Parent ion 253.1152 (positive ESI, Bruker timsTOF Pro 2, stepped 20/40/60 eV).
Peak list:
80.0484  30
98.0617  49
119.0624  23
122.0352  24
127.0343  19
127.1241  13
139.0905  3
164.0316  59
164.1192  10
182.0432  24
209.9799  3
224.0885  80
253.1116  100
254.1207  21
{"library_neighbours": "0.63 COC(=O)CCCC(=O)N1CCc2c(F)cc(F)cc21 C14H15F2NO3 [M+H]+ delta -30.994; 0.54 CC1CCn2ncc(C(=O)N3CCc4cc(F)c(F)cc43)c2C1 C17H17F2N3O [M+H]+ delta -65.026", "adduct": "[M+H]+", "candidate_formulas": "C8H12N8O2 (-1.6 ppm), C13H14F2N2O (+2.0 ppm), C10H21ClN2OS (+6.4 ppm), C9H21N2O2PS (+7.1 ppm); 15 CHNOPSFCl formulas within 10 ppm", "formula": "C13H14F2N2O", "precursor_ion": "C13H15F2N2O+", "fragments": "224.0885 C12H12F2NO+; 182.0432 C9H6F2NO+; 164.0316 C9H4F2N+; 127.0343 C7H5F2+; 98.0617 C5H8NO+; 80.0484 C5H6N+", "rdbe": "7", "smiles": "O=C(C1CCNC1)N1CCc2c(F)cc(F)cc21"}
